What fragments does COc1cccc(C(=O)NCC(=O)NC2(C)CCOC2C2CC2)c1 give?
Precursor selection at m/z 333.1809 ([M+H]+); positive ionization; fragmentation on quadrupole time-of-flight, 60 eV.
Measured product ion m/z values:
67.055 4 C5H7+
77.039 87 C6H5+
79.054 18 C6H7+
81.071 7 C6H9+
91.054 15 C7H7+
92.026 42 C6H4O+
94.065 5 C6H8N+
106.065 5 C7H8N+
107.050 100 C7H7O+
131.074 3 C9H9N+
132.069 5 C8H8N2+
133.076 25 C8H9N2+
135.044 82 C8H7O2+
145.076 13
147.092 24 C9H11N2+
173.108 21 C11H13N2+
Collision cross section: 182.2
